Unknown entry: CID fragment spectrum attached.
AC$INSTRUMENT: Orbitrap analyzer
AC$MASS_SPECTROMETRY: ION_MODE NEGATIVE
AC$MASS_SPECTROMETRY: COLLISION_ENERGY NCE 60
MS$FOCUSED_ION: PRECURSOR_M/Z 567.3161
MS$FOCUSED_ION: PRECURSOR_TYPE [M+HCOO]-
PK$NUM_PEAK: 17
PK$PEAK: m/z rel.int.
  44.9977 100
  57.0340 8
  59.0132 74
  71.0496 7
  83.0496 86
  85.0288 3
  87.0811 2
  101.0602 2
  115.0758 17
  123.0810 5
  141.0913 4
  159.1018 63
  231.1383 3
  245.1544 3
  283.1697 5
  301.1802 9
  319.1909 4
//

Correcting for [M+HCOO]-, the parent compound comes out at 567.3161 - 44.9982 = 522.3179 Da.
Mass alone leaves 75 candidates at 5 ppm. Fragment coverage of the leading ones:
C30H47FO4S 0.0 ppm, 100%
C26H38N10O2 0.0 ppm, 100%
C33H46O3S +2.2 ppm, 100%
C25H42N6O6 +2.5 ppm, 100%
C29H46O8 -2.6 ppm, 100%
Tied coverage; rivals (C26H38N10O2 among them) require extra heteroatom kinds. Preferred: C29H46O8, -2.6 ppm, RDBE 7.
Breaking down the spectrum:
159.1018 C8H15O3-, loss of C22H32O7
115.0758 C6H11O2-, loss of C24H36O8
83.0496 C5H7O-, loss of C25H40O9
59.0132 C2H3O2-, loss of C28H44O8; acetate or sugar cross-ring ion
44.9977 CHO2-, loss of C29H46O8
It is 2-O-Acetyl-20-hydroxyecdysone, C29H46O8; SMILES string CC(=O)OC1CC2(C)C(CC1O)C(=O)C=C1C2CCC2(C)C(C(C)(O)C(O)CCC(C)(C)O)CCC12O.
Identify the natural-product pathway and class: Terpenoids / Steroids / Ecdysteroids
